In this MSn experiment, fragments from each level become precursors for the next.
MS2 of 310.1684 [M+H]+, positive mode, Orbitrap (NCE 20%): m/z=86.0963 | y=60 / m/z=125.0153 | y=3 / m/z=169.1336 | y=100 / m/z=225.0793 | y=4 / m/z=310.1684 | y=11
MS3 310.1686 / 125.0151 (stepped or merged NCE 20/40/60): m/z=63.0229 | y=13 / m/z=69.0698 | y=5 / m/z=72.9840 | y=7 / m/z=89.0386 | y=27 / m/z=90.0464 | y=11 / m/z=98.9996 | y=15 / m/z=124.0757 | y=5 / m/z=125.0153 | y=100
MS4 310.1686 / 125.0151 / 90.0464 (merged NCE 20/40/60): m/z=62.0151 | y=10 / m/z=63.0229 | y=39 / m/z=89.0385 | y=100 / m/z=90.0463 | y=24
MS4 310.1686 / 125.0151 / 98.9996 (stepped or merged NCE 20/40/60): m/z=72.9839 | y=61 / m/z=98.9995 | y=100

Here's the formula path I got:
C16H25ClN3O+, minus C9H19N3O gives C7H6Cl+, minus Cl gives C7H6+
C16H25ClN3O+, minus C9H19N3O gives C7H6Cl+, minus C2H2 gives C5H4Cl+
Question: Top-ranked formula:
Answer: C16H24ClN3O
Question: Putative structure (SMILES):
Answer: NC(CCNCc1ccc(Cl)cc1)C(=O)N1CCCCC1
